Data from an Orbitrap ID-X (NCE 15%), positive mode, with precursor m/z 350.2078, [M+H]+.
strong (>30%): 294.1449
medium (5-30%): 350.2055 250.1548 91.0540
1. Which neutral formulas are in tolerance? C18H27N3O4 (+1.1 ppm), C11H24F5N7 (-2.3 ppm), C19H28FN3S (+4.9 ppm); 15 CHNOPSFCl formulas within 5 ppm
2. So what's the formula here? C18H27N3O4
3. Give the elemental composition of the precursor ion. C18H28N3O4+
4. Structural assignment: CC(C)(C)OC(=O)N1CCC(NC(=O)OCc2ccccc2)C(N)C1
